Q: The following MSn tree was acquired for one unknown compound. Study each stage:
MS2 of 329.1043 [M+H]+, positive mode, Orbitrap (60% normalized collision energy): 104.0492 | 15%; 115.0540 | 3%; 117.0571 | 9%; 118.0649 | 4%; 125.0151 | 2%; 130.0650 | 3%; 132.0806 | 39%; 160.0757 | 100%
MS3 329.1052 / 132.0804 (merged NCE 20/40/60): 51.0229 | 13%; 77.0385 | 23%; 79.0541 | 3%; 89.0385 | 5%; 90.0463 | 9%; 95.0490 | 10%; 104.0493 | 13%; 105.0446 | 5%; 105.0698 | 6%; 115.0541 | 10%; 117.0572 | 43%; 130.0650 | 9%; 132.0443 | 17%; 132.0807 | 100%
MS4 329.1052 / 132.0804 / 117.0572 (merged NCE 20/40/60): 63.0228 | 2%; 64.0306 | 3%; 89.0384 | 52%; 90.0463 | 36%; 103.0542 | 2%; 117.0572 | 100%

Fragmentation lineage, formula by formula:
C18H18ClN2O2+, minus C9H8ClNO2 gives C9H10N+, minus CH3 gives C8H7N+
Formula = C18H17ClN2O2
Smiles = O=C(Cc1ccc(Cl)cc1)NC1CC(=O)N(c2ccccc2)C1
